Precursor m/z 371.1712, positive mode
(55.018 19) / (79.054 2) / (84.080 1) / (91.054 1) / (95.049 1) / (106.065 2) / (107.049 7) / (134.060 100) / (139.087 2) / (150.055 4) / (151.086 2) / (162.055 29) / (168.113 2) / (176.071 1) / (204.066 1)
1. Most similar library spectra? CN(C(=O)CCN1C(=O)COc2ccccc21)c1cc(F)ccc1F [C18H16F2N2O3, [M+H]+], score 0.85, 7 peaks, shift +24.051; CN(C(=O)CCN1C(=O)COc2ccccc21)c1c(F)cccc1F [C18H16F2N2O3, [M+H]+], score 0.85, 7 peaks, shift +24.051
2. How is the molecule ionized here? [M+H]+
3. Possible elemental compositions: C19H22N4O4 (-0.5 ppm), C14H31ClN4OS2 (+3.1 ppm), C18H26O8 (+3.1 ppm), C16H29ClF2N2OS (-4.8 ppm); 40 CHNOPSFCl formulas within 5 ppm
4. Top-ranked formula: C19H22N4O4
5. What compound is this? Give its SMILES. Cc1noc(C2CCCN(C(=O)CCN3C(=O)COc4ccccc43)C2)n1
6. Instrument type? Orbitrap ID-X
7. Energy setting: 60% (normalized)
